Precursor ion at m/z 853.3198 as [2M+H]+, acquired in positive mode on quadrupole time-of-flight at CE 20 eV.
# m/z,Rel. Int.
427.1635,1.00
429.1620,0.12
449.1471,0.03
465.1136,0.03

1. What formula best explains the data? C22H26N4OS2
